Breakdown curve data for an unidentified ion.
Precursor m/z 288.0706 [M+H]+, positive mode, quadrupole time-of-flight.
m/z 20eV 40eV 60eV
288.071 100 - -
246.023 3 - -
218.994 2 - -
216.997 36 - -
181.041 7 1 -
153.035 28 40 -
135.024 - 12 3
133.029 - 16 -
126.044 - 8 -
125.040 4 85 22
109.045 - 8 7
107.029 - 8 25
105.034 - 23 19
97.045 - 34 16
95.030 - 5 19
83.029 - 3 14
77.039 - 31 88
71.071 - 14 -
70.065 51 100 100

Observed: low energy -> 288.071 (C12H15FNO4S+) base peak; high energy -> 70.065 (C4H8N+) base peak.
formula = C12H14FNO4S
smiles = Cc1cc(F)c(C(=O)O)cc1S(=O)(=O)N1CCCC1
